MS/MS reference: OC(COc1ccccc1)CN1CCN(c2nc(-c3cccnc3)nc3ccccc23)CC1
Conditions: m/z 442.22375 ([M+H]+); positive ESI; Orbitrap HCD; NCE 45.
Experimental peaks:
84.08057 : 22
133.06469 : 29
206.07131 : 53
208.08689 : 94
235.09785 : 40
249.11335 : 1000
275.12937 : 77
